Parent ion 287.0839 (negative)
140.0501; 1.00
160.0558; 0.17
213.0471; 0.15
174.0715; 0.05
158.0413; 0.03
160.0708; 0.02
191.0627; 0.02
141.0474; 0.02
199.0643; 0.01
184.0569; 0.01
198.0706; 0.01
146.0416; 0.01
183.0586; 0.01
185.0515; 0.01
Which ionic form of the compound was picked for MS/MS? [M-H]-
Formula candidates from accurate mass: C15H13FN2O3 (+0.5 ppm), C8H13FN8OS (-1.8 ppm), C10H19F2O5P (-9.2 ppm); 47 CHNOPSFCl formulas within 10 ppm
Molecular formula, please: C15H13FN2O3
Major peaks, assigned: 213.0471 C12H6FN2O-, 160.0558 C10H7FN-, 140.0501 C10H6N-
Q: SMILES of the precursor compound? Cc1cc(C(=O)NC2(C(=O)O)CC2)c2ccc(F)cc2n1
MS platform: Bruker timsTOF Pro 2
Collision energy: 60 eV
CCS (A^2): 169.7
